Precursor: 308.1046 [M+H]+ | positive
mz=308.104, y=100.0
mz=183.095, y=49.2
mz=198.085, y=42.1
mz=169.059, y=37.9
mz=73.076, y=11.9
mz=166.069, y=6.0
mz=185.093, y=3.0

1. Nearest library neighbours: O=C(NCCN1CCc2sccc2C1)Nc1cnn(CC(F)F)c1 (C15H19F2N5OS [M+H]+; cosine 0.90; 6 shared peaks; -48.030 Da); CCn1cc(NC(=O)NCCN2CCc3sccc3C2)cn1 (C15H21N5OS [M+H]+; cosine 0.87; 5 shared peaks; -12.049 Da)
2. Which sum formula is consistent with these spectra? C12H16F3N3OS
3. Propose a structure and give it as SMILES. O=C(NCCN1CCc2sccc2C1)NCC(F)(F)F
4. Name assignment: 1-(2-{4H,5H,6H,7H-thieno[3,2-c]pyridin-5-yl}ethyl)-3-(2,2,2-trifluoroethyl)urea
5. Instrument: Bruker timsTOF Pro 2
6. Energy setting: 20 eV
7. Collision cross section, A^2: 165.1
